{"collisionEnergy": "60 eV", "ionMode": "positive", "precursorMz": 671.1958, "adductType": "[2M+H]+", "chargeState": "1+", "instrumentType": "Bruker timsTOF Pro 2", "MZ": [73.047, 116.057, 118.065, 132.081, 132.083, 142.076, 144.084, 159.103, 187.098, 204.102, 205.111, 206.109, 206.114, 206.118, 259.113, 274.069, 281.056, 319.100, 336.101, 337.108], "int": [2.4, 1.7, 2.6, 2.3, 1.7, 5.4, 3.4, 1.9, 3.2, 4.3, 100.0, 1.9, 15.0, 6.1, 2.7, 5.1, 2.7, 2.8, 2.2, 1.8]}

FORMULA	C15H17N3O4S
FRAGMENTS	204.102 C12H14NO2+
SMILES	O=S(=O)(c1c[nH]cn1)N1CC(CCC(=O)O)Cc2ccccc21
